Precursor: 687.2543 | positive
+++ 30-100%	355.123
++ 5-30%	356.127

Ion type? [2M+Na]+
State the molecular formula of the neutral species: C18H18F2N2O2
Formula, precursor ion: C36H36F4N4NaO4+
MS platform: Bruker timsTOF Pro 2
Which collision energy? stepped 20/40/60 eV
Collision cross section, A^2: 245.3
